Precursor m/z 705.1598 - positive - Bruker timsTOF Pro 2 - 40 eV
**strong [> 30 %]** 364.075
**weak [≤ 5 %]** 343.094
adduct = [2M+Na]+
formula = C14H16FN3O4S
